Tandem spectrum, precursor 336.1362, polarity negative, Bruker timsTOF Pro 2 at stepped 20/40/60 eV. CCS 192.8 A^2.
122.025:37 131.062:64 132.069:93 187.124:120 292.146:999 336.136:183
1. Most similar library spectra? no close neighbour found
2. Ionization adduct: [M-H]-
3. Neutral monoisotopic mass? 337.1426
4. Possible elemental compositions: C13H25Cl2N5O (-0.4 ppm), C19H19N3O3 (+2.5 ppm), C7H19F4N9S (+4.3 ppm), C14H28ClN3S2 (+6.4 ppm), C14H25F2N3S2 (-6.9 ppm); 49 CHNOPSFCl formulas within 10 ppm
5. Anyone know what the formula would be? C19H19N3O3
6. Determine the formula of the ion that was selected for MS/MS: C19H18N3O3-
7. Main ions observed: 292.146 C18H18N3O-, 187.124 C12H15N2-, 132.069 C8H8N2-, 131.062 C8H7N2-, 122.025 C6H4NO2-
8. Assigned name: 6-[4-(cyclopropylmethyl)-1,2,3,4-tetrahydroquinoxaline-1-carbonyl]pyridine-3-carboxylic acid
9. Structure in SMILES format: O=C(O)c1ccc(C(=O)N2CCN(CC3CC3)c3ccccc32)nc1
